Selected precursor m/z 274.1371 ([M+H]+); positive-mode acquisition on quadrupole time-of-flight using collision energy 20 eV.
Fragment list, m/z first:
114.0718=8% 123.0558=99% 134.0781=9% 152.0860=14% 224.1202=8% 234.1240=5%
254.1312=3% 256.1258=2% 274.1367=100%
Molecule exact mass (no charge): 273.1289
Which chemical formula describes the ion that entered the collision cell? C12H18F2N3O2+
Suggest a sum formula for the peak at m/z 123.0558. C6H7N2O+
Loss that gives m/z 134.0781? C6H8N2O2
Give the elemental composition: C12H17F2N3O2
Rings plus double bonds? 5
Does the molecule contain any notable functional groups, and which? amide, alcohol, piperidine, pyrazole
SMILES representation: CCc1cc(C(=O)N2CCC(F)(F)C(CO)C2)[nH]n1
